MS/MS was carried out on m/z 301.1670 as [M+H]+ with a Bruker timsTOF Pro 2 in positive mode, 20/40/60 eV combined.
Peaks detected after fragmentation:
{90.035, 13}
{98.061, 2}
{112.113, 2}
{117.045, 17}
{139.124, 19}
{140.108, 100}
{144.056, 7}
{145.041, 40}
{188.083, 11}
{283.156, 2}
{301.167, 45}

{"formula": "C16H20N4O2", "smiles": "O=C(NCCN1CCCCCC1=O)c1cccc2cn[nH]c12"}
